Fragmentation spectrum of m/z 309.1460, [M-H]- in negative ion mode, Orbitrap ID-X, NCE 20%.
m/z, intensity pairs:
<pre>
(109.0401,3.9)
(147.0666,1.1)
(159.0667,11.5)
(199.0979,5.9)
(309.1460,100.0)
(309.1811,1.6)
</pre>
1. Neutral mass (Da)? 310.1542
2. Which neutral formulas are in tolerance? C15H28ClFOS (-0.2 ppm), C16H18N6O (-3.0 ppm), C8H20ClFN10 (-3.9 ppm), C13H27O6P (-4.0 ppm); 17 CHNOPSFCl formulas within 5 ppm
3. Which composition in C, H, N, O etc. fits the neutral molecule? C16H18N6O
4. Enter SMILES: Cc1ccc(=O)n(CC2CN(c3ncnc4cc(C)[nH]c34)C2)n1
